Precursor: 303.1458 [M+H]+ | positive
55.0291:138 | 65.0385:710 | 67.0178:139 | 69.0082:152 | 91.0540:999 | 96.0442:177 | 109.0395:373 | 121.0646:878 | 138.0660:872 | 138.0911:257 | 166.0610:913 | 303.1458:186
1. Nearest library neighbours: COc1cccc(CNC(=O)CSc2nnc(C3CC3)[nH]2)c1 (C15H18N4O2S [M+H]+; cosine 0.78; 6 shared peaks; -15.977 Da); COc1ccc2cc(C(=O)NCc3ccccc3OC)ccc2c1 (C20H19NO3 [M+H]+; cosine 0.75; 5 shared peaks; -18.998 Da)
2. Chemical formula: C15H18N4O3
3. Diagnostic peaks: 91.0540 = benzyl/tropylium
4. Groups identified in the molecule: amide, methoxy, benzene ring, pyrimidine
5. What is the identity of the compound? 2-(2-AMINO-4-METHYL-6-OXO-1,6-DIHYDROPYRIMIDIN-1-YL)-N-[(2-METHOXYPHENYL)METHYL]ACETAMIDE
6. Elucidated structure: COc1ccccc1CNC(=O)Cn1c(N)nc(C)cc1=O
7. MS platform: Orbitrap ID-X, MSn scans merged into one pseudo-MS2
8. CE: merged NCE 15/20/40/60
